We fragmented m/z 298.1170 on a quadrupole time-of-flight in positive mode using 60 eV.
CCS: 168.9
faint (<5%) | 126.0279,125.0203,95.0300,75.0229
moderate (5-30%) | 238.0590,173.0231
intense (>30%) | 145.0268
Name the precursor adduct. [M+H]+. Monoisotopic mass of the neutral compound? 297.1089. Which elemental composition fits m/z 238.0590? C11H7F3N3+. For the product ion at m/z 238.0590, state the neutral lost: C3H8O. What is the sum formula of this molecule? C14H14F3N3O. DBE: 8. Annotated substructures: amide; benzene ring; pyrazole; trifluoromethyl. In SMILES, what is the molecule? CC(C)n1nccc1NC(=O)c1cccc(C(F)(F)F)c1. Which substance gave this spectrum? N-[1-(propan-2-yl)-1H-pyrazol-5-yl]-3-(trifluoromethyl)benzamide.
